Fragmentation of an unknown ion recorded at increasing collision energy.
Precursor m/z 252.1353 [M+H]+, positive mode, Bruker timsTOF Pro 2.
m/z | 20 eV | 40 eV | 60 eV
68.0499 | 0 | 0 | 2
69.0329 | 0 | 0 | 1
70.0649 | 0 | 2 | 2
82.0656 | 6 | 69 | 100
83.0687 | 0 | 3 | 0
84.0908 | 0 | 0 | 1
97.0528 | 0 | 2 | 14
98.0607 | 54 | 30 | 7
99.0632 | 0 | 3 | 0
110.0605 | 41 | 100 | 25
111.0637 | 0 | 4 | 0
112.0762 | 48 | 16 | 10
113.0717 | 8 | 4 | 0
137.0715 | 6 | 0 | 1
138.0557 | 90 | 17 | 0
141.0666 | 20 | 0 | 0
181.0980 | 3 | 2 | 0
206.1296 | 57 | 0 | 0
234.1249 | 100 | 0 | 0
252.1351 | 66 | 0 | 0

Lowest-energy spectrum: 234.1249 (C12H16N3O2+) on top. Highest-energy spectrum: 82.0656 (C5H8N+) on top.
Formula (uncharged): C12H17N3O3
Translate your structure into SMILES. CCc1nc(C)c(C(=O)NC2CCN(C)C2=O)o1
